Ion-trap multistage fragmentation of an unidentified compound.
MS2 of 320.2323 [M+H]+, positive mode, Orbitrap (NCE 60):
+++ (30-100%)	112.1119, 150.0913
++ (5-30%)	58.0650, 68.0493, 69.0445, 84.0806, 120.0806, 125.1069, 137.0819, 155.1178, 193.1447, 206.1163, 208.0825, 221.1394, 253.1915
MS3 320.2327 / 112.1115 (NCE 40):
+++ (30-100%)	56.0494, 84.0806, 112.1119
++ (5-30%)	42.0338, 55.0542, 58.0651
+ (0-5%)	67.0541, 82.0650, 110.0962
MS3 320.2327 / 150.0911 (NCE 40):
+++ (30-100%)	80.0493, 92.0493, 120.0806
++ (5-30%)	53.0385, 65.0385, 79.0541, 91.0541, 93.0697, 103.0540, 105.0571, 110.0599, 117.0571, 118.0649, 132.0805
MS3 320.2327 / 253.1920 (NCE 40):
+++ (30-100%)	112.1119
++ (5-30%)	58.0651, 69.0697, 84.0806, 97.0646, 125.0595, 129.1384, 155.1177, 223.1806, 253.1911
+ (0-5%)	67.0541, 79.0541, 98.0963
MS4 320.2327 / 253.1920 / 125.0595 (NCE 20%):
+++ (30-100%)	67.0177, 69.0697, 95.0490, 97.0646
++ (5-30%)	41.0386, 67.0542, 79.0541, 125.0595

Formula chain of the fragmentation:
C18H30N3O2+, minus C11H16N2O2 gives C7H14N+
C18H30N3O2+, minus C9H18N2O gives C9H12NO+
C18H30N3O2+, minus C4H5N gives C14H25N2O2+, minus C7H16N2 gives C7H9O2+
Formula: C18H29N3O2
Smiles: CCN1CCCC1CNC(=O)CC1(n2cccc2)CCOCC1
